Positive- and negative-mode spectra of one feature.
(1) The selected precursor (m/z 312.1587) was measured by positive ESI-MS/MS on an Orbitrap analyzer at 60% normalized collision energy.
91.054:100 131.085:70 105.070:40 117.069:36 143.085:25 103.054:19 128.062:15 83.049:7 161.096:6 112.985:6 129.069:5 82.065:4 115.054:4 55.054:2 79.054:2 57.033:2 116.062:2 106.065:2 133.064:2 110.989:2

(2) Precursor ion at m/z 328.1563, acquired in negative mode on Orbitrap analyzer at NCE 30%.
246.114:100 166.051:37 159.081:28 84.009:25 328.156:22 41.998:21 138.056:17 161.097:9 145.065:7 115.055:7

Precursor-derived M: 329.1620 from 312.1587 as [M+H-H2O]+, 329.1636 from 328.1563 as [M-H]-.
FORMULA: C19H23NO4
FRAGMENTS: from the [M+H-H2O]+ precursor, 143.085 C11H11+; 131.085 C10H11+; 117.069 C9H9+; 105.070 C8H9+; 91.054 C7H7+
SMILES: Cc1ccc(C(O)CNC(=O)C2(c3ccccc3)CCOCC2)o1
